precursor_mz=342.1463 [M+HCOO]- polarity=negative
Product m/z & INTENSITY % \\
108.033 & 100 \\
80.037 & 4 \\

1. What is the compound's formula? C17H19N3O2
2. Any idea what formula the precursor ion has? C18H20N3O4-
3. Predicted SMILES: COc1ncccc1NC(=O)NC(c1ccccc1)C1CC1
4. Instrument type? Bruker timsTOF Pro 2
5. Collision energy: 60 eV
6. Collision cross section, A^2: 185.7
